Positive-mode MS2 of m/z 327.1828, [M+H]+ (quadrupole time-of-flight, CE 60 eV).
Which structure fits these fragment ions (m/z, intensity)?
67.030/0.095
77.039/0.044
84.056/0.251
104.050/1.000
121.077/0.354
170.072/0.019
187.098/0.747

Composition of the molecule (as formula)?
C18H22N4O2
Compound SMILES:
CCCC(=O)Nc1cc(NC(=O)CCC)nc(-c2ccccc2)n1
